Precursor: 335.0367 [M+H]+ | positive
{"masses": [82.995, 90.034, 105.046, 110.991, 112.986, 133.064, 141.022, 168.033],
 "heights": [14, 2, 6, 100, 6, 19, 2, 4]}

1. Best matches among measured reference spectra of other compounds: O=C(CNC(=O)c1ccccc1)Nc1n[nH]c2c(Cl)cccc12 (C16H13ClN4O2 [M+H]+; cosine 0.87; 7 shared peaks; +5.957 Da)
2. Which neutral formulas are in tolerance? C14H11ClN4O2S (+0.9 ppm), C14H10F4O3S (+2.2 ppm), C12H7FN6O3S (+3.0 ppm), C9H12Cl2N8S (+3.5 ppm), C9H11FN6O3S2 (-7.1 ppm); 117 CHNOPSFCl formulas within 10 ppm
3. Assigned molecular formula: C14H11ClN4O2S
4. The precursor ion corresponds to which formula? C14H12ClN4O2S+
5. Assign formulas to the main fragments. 168.033 C7H7ClN3+, 110.991 C5H3OS+, 82.995 C4H3S+
6. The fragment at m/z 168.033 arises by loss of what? C7H5NO2S
7. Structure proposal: O=C(CNC(=O)c1ccsc1)Nc1n[nH]c2c(Cl)cccc12
8. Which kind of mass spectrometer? Bruker timsTOF Pro 2
9. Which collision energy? 60 eV
10. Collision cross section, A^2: 175.7
